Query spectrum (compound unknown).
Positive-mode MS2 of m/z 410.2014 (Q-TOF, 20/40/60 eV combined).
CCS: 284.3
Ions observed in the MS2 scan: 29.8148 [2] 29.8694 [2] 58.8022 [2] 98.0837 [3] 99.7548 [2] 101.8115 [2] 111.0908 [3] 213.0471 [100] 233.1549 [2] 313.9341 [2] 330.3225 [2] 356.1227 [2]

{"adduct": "[M+H]+", "formula": "C22H27N5OS", "smiles": "O=C(CN1CCN(Cc2c(-c3ccccc3)nc3sccn23)CC1)N1CCCC1", "name": "2-[4-({6-phenylimidazo[2,1-b][1,3]thiazol-5-yl}methyl)piperazin-1-yl]-1-(pyrrolidin-1-yl)ethan-1-one"}
